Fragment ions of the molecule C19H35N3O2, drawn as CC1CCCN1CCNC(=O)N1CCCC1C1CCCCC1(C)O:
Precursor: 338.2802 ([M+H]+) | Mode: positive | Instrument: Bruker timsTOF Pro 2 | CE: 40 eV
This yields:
mzs = np.array([70.0651, 87.0552, 99.0554, 112.1123, 114.0554, 139.0871, 155.1185, 166.1230, 184.1698, 235.1812, 253.1919])
intensities = np.array([92, 23, 275, 29, 25, 95, 1000, 32, 72, 78, 31])
